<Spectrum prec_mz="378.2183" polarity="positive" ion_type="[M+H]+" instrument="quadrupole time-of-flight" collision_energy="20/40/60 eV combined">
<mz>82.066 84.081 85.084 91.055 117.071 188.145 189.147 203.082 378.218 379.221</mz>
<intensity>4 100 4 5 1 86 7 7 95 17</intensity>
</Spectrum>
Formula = C23H27N3O2
Name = 1-ethyl-2-{[2-(2-phenylethyl)pyrrolidin-1-yl]methyl}-1H-1,3-benzodiazole-5-carboxylic acid
Smiles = c1c(C(=O)O)ccc2c1nc(CN1CCCC1CCc1ccccc1)n2CC
